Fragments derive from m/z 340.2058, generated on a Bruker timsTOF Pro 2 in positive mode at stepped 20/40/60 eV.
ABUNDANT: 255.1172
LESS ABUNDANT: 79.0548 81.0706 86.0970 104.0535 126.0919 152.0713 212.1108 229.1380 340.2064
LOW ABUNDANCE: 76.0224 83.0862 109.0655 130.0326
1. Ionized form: [M+H]+
2. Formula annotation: C17H29N3O2S
3. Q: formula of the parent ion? C17H30N3O2S+
4. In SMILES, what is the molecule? O=C(NC1CCCC1)NC1CCC(C(=O)N2CCSCC2)CC1
